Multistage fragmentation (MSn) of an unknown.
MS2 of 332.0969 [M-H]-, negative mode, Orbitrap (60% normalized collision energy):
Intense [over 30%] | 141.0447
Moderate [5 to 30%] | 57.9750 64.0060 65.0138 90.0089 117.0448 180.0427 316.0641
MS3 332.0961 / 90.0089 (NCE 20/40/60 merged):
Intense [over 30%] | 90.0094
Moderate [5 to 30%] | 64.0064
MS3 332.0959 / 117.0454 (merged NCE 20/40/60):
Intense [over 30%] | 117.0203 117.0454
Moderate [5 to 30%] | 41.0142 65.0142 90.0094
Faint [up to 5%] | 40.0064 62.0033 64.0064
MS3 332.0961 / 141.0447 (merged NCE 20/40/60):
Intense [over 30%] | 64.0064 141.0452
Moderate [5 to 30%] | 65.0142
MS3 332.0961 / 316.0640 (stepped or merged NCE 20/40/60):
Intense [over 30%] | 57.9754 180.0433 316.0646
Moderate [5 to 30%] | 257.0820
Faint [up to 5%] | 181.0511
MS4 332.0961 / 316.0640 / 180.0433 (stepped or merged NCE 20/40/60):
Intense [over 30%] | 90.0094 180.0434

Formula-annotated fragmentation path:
C18H14N5S-, minus CH4 gives C17H10N5S-
FORMULA: C18H15N5S
SMILES: CSc1nc(Nc2ccccc2)c2cnn(-c3ccccc3)c2n1
NAME: 6-(methylsulfanyl)-N,1-diphenyl-1H-pyrazolo[3,4-d]pyrimidin-4-amine
